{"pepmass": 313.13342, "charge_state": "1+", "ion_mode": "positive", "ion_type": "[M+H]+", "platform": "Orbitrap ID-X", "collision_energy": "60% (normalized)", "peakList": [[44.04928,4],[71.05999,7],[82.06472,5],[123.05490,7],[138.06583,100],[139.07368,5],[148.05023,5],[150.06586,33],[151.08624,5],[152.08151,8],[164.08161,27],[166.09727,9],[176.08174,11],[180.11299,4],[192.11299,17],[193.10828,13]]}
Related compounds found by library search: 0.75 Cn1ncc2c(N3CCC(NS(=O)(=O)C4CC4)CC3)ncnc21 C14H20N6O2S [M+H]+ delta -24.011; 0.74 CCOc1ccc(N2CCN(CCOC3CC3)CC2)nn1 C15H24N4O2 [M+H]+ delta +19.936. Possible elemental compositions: C13H18ClFN6 (-1.3 ppm), C13H20N4O3S (+1.7 ppm), C12H25ClN2O3S (-4.2 ppm); 22 CHNOPSFCl formulas within 5 ppm. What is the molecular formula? C13H20N4O3S. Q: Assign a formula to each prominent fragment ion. 193.10828 C9H13N4O+, 192.11299 C10H14N3O+, 164.08161 C8H10N3O+, 150.06586 C7H8N3O+, 138.06583 C6H8N3O+. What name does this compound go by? N-[1-(6-methoxypyrimidin-4-yl)piperidin-4-yl]cyclopropanesulfonamide. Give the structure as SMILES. COc1cc(N2CCC(NS(=O)(=O)C3CC3)CC2)ncn1.
